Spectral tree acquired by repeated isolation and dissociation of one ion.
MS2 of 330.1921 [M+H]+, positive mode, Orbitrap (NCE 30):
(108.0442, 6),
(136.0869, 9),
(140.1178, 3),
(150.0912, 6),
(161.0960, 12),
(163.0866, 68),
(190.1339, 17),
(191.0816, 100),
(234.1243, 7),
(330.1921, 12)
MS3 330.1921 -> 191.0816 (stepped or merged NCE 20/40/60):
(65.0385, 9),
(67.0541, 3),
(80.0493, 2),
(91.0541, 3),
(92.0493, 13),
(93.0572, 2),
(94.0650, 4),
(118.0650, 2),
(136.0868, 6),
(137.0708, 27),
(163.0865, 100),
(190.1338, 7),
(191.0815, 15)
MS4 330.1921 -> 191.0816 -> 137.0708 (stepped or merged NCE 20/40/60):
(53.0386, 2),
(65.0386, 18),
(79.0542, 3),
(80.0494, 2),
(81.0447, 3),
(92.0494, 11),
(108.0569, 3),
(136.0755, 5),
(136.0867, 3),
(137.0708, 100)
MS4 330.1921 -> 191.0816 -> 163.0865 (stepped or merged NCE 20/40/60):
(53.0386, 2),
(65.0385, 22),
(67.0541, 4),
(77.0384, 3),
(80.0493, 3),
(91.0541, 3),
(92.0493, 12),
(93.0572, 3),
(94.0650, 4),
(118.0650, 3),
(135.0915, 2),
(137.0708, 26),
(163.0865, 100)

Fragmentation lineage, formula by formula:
C17H24N5O2+ -(C7H13N3)-> C10H11N2O2+ -(C3H2O)-> C7H9N2O+
C17H24N5O2+ -(C7H13N3)-> C10H11N2O2+ -(CO)-> C9H11N2O+
1. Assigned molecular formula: C17H23N5O2
2. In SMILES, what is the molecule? Cc1cc(C)n(CCNC(=O)C(C)n2nc3c(cc2=O)CCC3)n1
